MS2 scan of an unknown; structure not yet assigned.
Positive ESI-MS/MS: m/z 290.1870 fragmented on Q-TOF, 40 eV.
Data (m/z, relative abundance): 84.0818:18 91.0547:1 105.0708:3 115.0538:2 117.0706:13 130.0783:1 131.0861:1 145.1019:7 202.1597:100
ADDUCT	[M+H]+
FORMULA	C16H23N3O2
SMILES	Cc1ccccc1C1CCN(C(C)C(=O)NC(N)=O)CC1
